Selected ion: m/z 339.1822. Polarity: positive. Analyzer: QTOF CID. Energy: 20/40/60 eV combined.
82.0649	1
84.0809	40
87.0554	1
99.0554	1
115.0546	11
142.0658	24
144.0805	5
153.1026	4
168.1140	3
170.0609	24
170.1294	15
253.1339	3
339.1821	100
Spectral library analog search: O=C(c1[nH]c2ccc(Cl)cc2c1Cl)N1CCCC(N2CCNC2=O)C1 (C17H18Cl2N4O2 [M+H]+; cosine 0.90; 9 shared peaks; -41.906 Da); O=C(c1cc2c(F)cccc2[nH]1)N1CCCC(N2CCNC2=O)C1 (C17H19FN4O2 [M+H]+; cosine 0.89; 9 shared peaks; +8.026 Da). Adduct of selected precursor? [M+H]+. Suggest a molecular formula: C19H22N4O2. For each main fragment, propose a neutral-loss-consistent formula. 170.1294 C8H16N3O+, 170.0609 C11H8NO+, 144.0805 C10H10N+, 142.0658 C10H8N+, 84.0809 C5H10N+. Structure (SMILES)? O=C(Cc1cnc2ccccc2c1)N1CCCC(N2CCNC2=O)C1.
